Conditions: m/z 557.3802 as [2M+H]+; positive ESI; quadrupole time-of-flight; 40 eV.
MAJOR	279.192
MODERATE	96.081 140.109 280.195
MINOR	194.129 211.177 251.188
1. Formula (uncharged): C13H22N6O
2. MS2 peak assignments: 279.192 C13H23N6O+; 140.109 C8H14NO+; 96.081 C6H10N+
3. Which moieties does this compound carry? amide, tertiary amine, piperidine, pyrrolidine
4. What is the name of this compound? 2-(1-methylpiperidin-4-yl)-1-[2-(1H-1,2,3,4-tetrazol-5-yl)pyrrolidin-1-yl]ethan-1-one
5. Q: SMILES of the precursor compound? CN1CCC(CC(=O)N2CCCC2c2nnn[nH]2)CC1
